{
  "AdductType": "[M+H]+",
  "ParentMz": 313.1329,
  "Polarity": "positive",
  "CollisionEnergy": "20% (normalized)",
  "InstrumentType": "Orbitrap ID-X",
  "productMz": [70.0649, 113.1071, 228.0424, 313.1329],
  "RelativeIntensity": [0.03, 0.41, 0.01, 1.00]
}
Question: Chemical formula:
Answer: C13H20N4O3S
Question: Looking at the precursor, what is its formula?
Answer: C13H21N4O3S+
Question: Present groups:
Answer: amide; tertiary amine; sulfonamide; benzene ring; piperazine
Question: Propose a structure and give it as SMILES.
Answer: CN1CCN(CC(=O)Nc2ccc(S(N)(=O)=O)cc2)CC1
Question: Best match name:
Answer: 2-(4-methylpiperazin-1-yl)-N-(4-sulfamoylphenyl)acetamide
